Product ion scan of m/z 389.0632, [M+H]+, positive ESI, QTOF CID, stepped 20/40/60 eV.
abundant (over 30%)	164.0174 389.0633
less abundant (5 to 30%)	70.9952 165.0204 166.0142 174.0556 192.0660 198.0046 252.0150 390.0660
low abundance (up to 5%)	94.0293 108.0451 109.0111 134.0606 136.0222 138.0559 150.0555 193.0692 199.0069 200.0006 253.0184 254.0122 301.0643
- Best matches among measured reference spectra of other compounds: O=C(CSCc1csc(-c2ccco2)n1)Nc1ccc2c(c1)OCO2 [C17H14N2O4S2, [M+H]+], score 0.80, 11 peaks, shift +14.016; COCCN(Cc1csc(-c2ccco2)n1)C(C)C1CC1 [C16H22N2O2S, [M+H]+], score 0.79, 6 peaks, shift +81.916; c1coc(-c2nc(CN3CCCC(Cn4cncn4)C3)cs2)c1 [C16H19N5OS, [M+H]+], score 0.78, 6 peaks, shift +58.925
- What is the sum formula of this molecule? C18H16N2O4S2
- SMILES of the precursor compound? O=C(CCSCc1csc(-c2ccco2)n1)Nc1ccc2c(c1)OCO2
